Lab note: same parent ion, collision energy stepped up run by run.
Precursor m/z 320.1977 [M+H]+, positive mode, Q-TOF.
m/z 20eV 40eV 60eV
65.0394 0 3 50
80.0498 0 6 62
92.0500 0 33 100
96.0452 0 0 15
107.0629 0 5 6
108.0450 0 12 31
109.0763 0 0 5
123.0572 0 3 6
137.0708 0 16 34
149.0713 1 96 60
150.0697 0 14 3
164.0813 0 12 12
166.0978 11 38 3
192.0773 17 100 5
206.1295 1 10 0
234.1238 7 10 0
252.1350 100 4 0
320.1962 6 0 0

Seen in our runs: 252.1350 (C12H18N3O3+) tops the low-energy scan, 92.0500 (C6H6N+) tops the high-energy scan.
Formula	C17H25N3O3
Smiles	CCC(OC1CCCC1)C(=O)N1CCc2c(ncn(C)c2=O)C1
